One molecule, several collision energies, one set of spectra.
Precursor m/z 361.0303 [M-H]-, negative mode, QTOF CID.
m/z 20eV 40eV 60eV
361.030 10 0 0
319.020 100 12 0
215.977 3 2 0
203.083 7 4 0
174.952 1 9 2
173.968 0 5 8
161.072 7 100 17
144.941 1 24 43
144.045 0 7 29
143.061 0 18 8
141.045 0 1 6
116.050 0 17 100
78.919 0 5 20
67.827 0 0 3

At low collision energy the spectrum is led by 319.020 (C13H12BrN4O-); at high energy, 116.050 (C8H6N-) takes over.
FORMULA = C15H15BrN4O2
NAME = (2S)-1-acetyl-N-[(4-bromo-1H-pyrazol-5-yl)methyl]-2,3-dihydro-1H-indole-2-carboxamide
SMILES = CC(=O)N1c2ccccc2CC1C(=O)NCc1[nH]ncc1Br
